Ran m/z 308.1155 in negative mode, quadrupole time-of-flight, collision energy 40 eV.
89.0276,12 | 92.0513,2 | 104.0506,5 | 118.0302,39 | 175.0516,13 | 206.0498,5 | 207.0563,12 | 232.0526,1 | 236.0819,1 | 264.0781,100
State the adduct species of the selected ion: [M-H]-
Assigned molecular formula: C16H15N5O2
The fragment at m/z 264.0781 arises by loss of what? CH4N2
Functional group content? amide; benzene ring
Top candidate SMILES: CNC(=O)c1cccc(NC(=O)c2ccc3c(c2)nnn3C)c1
